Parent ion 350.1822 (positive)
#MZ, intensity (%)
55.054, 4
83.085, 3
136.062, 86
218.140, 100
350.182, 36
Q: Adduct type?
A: [M+H]+
Q: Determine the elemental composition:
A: C16H23N5O4
Q: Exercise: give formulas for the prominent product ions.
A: 218.140 C11H16N5+; 136.062 C5H6N5+; 83.085 C6H11+; 55.054 C4H7+
Q: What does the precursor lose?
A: C5H8O4 (an anhydropentose) to 218.140
Q: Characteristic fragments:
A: 136.062 = protonated adenine
Q: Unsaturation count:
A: 8
Q: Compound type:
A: Purine nucleosides
Q: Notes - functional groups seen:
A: alcohol; imidazole; pyrimidine
Q: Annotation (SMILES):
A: OCC1OC(n2cnc3c(NC4CCCCC4)ncnc32)C(O)C1O
Q: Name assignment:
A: N6-Cyclohexyladenosine
Q: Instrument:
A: Orbitrap ID-X
Q: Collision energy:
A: NCE 20/30/60 merged
